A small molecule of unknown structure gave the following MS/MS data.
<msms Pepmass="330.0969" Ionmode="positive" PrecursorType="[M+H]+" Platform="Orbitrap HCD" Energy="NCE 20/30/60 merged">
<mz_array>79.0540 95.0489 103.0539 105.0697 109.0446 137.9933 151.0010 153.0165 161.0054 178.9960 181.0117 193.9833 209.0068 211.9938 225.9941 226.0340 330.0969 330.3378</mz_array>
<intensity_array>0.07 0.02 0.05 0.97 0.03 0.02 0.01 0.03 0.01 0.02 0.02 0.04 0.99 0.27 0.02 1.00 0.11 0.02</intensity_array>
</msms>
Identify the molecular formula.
C18H16FNO2S
Notes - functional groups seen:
amide, methoxy, benzene ring, thiophene, aryl fluoride
SMILES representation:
N(C(=O)c1sc2cccc(F)c2c1OC)C(C)c1ccccc1
